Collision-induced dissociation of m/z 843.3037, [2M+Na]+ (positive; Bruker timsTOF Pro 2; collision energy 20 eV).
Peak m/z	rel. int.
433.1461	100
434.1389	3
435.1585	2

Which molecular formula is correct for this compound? C19H21F3N4O3.
